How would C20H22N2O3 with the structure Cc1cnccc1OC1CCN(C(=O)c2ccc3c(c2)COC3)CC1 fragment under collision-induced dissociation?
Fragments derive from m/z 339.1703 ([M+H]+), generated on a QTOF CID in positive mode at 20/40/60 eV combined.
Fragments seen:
339.171 [7] [C20H23N2O3+] 256.098 [7] 230.118 [52] [C14H16NO2+] 147.045 [100] [C9H7O2+] 146.060 [5] [C9H8NO+] 119.050 [46] [C8H7O+] 110.061 [53] [C6H8NO+] 91.055 [38] [C7H7+]
